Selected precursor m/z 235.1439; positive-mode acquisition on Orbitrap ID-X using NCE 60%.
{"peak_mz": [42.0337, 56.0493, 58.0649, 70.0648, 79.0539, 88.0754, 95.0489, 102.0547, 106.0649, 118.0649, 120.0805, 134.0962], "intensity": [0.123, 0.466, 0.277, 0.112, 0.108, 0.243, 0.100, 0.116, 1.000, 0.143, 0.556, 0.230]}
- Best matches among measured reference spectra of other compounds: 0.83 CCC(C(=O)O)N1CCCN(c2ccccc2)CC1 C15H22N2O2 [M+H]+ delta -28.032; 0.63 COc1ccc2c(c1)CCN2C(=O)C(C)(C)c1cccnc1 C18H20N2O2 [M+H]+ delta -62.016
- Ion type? [M+H]+
- Formulas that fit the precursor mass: C13H18N2O2 (-0.9 ppm), C8H19ClN6 (+2.8 ppm), C6H18N8S (-3.8 ppm)
- What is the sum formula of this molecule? C13H18N2O2
- Peak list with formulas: 120.0805 C8H10N+; 106.0649 C7H8N+; 56.0493 C3H6N+
- Candidate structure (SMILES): O=C(O)CN1CCCN(c2ccccc2)CC1
